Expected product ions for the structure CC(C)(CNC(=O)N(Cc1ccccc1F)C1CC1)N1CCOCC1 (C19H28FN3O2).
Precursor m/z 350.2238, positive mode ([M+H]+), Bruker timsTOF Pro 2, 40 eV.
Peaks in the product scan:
- MAJOR: 109.045 [C7H6F+]
- MODERATE: 166.103 [C10H13FN+]
- MINOR: 263.157 [C15H20FN2O+] 88.076 [C4H10NO+]
Collision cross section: 179.3
